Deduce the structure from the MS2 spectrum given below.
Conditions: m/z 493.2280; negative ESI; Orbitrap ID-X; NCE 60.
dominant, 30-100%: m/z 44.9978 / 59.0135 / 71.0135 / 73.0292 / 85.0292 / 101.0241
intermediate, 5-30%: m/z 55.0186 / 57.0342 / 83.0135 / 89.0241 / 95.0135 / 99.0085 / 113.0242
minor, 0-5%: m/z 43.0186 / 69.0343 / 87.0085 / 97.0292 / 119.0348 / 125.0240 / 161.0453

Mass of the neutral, [M+HCOO]- basis: 493.2280 - 44.9982 = 448.2298 Da
For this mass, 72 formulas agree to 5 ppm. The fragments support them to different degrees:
C20H31F3N4O4 +0.1 ppm, 100%
C18H28N10O4 +0.7 ppm, 100%
C22H37FO6S +0.7 ppm, 100%
C18H36N6O3S2 +1.7 ppm, 100%
C21H36O10 -2.3 ppm, 100%
Fragment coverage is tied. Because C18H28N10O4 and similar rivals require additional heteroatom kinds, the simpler C21H36O10 is chosen (-2.3 ppm; RDBE 4).
Product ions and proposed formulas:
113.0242 C5H5O3-, loss of C17H32O9; hexuronic-acid or hexose ring fragment
101.0241 C4H5O3-, loss of C18H32O9
89.0241 C3H5O3-, loss of C19H32O9
85.0292 C4H5O2-, loss of C18H32O10
83.0135 C4H3O2-, loss of C18H34O10
73.0292 C3H5O2-, loss of C19H32O10
71.0135 C3H3O2-, loss of C19H34O10
59.0135 C2H3O2-, loss of C20H34O10; acetate or sugar cross-ring ion
44.9978 CHO2-, loss of C21H36O10
Fragment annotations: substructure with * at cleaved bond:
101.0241 *CC(O)C(O)C(*)O
73.0292 *CC(O)C(*)O
71.0135 *CC(O)C(*)O
Thus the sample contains (R)-Linalyl beta-vicianoside (C21H36O10), drawn as C=CC(C)(CCC=C(C)C)OC1OC(COC2OCC(O)C(O)C2O)C(O)C(O)C1O.
